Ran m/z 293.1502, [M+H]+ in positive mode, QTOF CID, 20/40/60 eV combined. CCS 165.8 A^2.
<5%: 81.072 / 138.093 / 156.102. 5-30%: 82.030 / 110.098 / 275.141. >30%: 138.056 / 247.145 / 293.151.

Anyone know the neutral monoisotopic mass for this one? 292.1423
Which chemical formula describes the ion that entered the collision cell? C15H21N2O4+
Determine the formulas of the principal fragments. 275.141 C15H19N2O3+; 247.145 C14H19N2O2+; 138.056 C7H8NO2+; 110.098 C7H12N+; 82.030 C4H4NO+
Which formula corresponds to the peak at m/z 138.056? C7H8NO2+
Which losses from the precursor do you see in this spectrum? H2O (water) to 275.141, CH2O2 (formic acid (or H2O + CO)) to 247.145
Chemical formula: C15H20N2O4
double_bond_equivalents: 7
Moieties: carboxylic acid; amide; pyrrolidine
Structure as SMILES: CCc1onc(C)c1C(=O)N1CC2CCCC2(C(=O)O)C1
